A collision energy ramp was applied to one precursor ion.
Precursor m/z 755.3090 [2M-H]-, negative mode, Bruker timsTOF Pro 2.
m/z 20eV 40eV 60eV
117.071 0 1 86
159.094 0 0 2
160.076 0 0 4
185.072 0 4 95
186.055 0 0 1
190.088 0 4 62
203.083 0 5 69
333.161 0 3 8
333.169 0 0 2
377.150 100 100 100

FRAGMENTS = 377.150 C22H21N2O4-; 203.083 C11H11N2O2-; 190.088 C11H12NO2-; 185.072 C11H9N2O-; 117.071 C9H9-
FORMULA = C22H22N2O4
SMILES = c1ccc2c(c1)CCC(=O)N2CC(=O)N1CC(C(=O)O)C(c2ccccc2)C1
